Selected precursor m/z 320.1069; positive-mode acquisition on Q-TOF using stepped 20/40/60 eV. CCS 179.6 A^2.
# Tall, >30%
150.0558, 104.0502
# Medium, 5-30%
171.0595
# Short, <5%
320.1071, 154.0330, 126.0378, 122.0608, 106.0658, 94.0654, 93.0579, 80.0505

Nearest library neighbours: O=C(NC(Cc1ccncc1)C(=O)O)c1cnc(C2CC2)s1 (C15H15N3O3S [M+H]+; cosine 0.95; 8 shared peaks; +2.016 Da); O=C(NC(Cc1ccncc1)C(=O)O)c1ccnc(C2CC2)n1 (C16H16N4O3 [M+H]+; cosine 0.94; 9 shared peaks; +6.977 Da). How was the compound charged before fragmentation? [M+H]+. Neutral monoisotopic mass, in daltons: 319.0991. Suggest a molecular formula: C15H17N3O3S. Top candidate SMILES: CCc1nc(C)c(C(=O)NC(Cc2ccncc2)C(=O)O)s1.
